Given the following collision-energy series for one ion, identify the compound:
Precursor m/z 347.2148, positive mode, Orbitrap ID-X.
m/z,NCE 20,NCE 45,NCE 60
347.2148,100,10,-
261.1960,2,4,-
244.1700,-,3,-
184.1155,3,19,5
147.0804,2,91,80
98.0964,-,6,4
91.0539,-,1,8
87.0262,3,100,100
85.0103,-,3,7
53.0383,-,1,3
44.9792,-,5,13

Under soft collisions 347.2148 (C20H31N2OS+) leads; under hard collisions 87.0262 (C4H7S+) leads.
What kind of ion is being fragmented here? [M+H]+. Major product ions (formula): 184.1155 C10H18NS+, 147.0804 C10H11O+, 87.0262 C4H7S+, 44.9792 CHS+. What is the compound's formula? C20H30N2OS. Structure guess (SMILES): CCCc1ccc(C(=O)NCC2CCN(C3CCSC3)CC2)cc1.
